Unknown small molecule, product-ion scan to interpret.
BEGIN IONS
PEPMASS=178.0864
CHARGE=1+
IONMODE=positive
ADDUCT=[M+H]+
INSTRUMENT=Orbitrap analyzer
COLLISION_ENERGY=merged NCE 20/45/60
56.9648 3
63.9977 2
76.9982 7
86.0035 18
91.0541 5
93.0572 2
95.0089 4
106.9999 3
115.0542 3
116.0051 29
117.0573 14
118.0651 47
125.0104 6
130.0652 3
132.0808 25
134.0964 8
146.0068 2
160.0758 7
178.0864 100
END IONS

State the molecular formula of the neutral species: C10H11NO2. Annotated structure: c1(C2CC2C(=O)O)cnccc1C.
